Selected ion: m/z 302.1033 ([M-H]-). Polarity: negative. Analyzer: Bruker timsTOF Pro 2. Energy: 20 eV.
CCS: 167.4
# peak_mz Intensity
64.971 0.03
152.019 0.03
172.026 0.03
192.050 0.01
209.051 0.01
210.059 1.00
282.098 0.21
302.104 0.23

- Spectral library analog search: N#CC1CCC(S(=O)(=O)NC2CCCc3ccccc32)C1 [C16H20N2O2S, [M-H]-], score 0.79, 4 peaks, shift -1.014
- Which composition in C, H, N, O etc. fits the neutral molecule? C14H19F2NO2S
- What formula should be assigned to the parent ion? C14H18F2NO2S-
- Write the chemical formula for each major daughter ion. 282.098 C14H17FNO2S-; 210.059 C10H12NO2S-
- Predicted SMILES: CC(F)(F)CCS(=O)(=O)NC1CCCc2ccccc21
- Can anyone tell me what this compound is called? 3,3-difluoro-N-(1,2,3,4-tetrahydronaphthalen-1-yl)butane-1-sulfonamide
